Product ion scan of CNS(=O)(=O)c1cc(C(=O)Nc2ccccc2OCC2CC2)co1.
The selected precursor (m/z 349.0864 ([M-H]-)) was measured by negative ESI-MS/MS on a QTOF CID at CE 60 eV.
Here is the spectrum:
93.996:88 134.024:100 147.033:14 221.084:4
CCS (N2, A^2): 188.4
